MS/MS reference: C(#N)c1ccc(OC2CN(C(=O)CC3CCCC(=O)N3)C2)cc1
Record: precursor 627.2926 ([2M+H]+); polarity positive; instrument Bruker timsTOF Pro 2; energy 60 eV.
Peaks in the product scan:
mass = 98.0603 217.0974 314.1509 175.0871 140.0709 132.0416 132.0438 72.0438 218.0933 158.0590 130.0623
RelativeIntensity = 1.00 0.93 0.42 0.27 0.08 0.05 0.04 0.04 0.03 0.03 0.03
ann = [C5H8NO+] [C12H13N2O2+] [C17H20N3O3+] [C10H11N2O+] [C7H10NO2+] - [C8H6NO+] [C3H6NO+] - [C10H8NO+] -
CCS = 249.5
